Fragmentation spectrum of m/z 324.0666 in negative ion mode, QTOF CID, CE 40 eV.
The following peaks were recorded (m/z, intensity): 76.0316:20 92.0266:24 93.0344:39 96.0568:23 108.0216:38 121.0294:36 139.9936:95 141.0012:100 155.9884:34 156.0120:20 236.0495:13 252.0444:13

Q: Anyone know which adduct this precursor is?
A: [M-H]-
Q: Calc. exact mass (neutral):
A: 325.0732
Q: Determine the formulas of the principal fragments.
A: 141.0012 C6H5O2S-, 139.9936 C4H2N3OS-, 93.0344 C6H5O-
Q: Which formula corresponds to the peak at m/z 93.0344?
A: C6H5O-
Q: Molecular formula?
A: C13H15N3O5S
Q: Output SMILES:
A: CCOc1ccc(S(=O)(=O)Nc2ccn(C)n2)cc1C(=O)O
Q: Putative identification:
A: 2-ethoxy-5-[(1-methyl-1H-pyrazol-3-yl)sulfamoyl]benzoic acid
